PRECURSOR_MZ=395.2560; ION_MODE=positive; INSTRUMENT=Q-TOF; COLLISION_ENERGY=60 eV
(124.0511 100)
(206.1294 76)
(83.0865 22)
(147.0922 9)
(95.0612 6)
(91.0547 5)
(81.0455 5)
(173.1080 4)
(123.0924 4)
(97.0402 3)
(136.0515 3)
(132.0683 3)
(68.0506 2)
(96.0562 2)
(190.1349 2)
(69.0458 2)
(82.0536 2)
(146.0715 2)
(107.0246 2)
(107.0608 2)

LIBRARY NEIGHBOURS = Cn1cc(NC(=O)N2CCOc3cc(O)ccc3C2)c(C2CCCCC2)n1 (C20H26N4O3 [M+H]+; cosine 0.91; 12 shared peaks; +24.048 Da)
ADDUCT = [M+H]+
NEUTRAL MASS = 394.2481
CANDIDATE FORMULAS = C22H30N6O (+1.6 ppm), C18H35FN2O6 (+2.1 ppm), C16H32F2N6O3 (-4.2 ppm), C17H36FN4O3P (-5.5 ppm); 40 CHNOPSFCl formulas within 10 ppm
FORMULA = C22H30N6O
FRAGMENTS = 206.1294 C11H16N3O+; 173.1080 C11H13N2+; 147.0922 C9H11N2+; 124.0511 C5H6N3O+; 95.0612 C5H7N2+; 91.0547 C7H7+; 83.0865 C6H11+; 81.0455 C4H5N2+
SMILES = C1CCCC(c2nn(C)cc2NC(=O)N2C3C=C(c4ccnn4C)CC2CC3)C1
